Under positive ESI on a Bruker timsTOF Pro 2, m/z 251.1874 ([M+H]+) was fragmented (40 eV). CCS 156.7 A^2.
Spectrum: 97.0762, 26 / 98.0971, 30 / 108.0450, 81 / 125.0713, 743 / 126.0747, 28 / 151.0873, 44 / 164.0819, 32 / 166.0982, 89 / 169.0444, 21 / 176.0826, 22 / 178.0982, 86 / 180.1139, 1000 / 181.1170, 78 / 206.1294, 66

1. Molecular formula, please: C13H22N4O
2. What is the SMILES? CCN1CCN(c2nc(C)nc(OC)c2C)CC1
